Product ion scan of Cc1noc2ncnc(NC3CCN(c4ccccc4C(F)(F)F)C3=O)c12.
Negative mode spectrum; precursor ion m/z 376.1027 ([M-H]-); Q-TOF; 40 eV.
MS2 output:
135.019 [0.09]
149.046 [0.06]
159.033 [0.20]
160.018 [0.05]
160.038 [0.33]
174.032 [0.06]
175.038 [0.05]
175.054 [0.05]
175.062 [0.41]
187.027 [1.00]
187.063 [0.19]
200.030 [0.08]
201.043 [0.06]
203.057 [0.04]
216.062 [0.09]
216.066 [0.07]
294.092 [0.15]
308.058 [0.06]
308.065 [0.13]
361.081 [0.07]
CCS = 190.8
